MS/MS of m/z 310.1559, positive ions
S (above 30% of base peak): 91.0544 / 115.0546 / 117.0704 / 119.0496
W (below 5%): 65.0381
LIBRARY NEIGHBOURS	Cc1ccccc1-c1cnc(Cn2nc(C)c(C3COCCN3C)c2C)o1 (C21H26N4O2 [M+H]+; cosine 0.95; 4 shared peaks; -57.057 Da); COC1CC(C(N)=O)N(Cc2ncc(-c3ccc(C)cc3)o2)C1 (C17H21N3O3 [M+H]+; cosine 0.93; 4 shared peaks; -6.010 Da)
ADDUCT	[M+H]+
CANDIDATE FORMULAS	C16H24NO3P (-2.4 ppm), C18H19N3O2 (+2.9 ppm), C8H17F2N9O2 (+4.2 ppm), C10H23N5O4S (+5.0 ppm), C15H20F5N (-9.6 ppm); 26 CHNOPSFCl formulas within 10 ppm
FORMULA	C18H19N3O2
PRECURSOR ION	C18H20N3O2+
FRAGMENTS	91.0544 C7H7+
GROUPS	alcohol; benzene ring; pyrazole
SMILES	Cc1ccc(-c2cnc(Cn3ncc4c3CC(O)CC4)o2)cc1
INSTRUMENT	Bruker timsTOF Pro 2
COLLISION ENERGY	60 eV
CCS	180.1
